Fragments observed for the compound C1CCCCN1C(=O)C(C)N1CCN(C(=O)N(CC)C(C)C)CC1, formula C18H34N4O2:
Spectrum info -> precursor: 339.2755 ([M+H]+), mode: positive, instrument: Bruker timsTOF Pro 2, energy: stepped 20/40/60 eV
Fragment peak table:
# small peaks
113.108, 224.176, 208.181
# mid-size peaks
72.045, 114.092, 139.087, 252.172
# big peaks
339.276, 226.192
CCS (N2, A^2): 189.3
